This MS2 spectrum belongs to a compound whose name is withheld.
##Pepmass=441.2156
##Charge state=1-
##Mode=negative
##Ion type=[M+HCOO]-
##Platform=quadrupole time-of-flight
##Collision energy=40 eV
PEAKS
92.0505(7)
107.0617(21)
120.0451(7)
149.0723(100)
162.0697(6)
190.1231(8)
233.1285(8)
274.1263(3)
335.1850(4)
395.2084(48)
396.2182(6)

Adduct [M+HCOO]- -> M = 441.2156 - 44.9982 = 396.2174 Da
Accurate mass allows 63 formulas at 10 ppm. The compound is C22H28N4O3 (+3.2 ppm, 11 rings plus double bonds).
Explained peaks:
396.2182 C22H28N4O3-, loss of CHO2
395.2084 C22H27N4O3-, loss of formic acid from the adduct (CH2O2)
233.1285 C13H17N2O2-, loss of C10H12N2O3
190.1231 C12H16NO-, loss of C11H13N3O4
149.0723 C8H9N2O-, loss of C15H20N2O4
120.0451 C7H6NO-, loss of C16H23N3O4
107.0617 C6H7N2-, loss of C17H22N2O5
92.0505 C6H6N-, loss of C17H23N3O5
Substructures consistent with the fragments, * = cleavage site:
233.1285 *N(*)C(=O)c1ccc(C(=O)NCC(C)(C)C)cc1
190.1231 *c1ccc(C(=O)NCC(C)(C)C)cc1
149.0723 *CC1CCC1(*)c1nnc(C)o1
120.0451 *NC(=O)c1ccc(*)cc1
The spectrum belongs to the C22H28N4O3 compound Cc1nnc(C23CCC2CCN3C(=O)c2ccc(C(=O)NCC(C)(C)C)cc2)o1.
